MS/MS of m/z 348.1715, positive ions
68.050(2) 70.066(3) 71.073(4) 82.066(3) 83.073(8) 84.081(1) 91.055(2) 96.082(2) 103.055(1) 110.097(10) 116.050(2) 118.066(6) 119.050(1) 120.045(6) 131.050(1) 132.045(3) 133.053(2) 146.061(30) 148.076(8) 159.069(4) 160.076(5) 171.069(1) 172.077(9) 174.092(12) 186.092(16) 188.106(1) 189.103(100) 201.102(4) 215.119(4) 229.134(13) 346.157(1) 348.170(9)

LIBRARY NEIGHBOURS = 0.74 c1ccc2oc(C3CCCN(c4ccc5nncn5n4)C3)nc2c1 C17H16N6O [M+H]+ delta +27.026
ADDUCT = [M+H]+
NEUTRAL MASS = 347.1634
CANDIDATE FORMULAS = C15H26ClF4NO (+0.9 ppm), C9H24F2N7O3P (-1.2 ppm), C21H21N3O2 (+2.4 ppm); 52 CHNOPSFCl formulas within 10 ppm
FORMULA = C21H21N3O2
GROUPS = tertiary amine; nitrile; benzene ring; piperidine
SMILES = c1ccc(OCCN2CCCC(c3nc4ccccc4o3)C2)cc1C#N
INSTRUMENT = Bruker timsTOF Pro 2
COLLISION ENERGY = 40 eV
CCS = 185.1
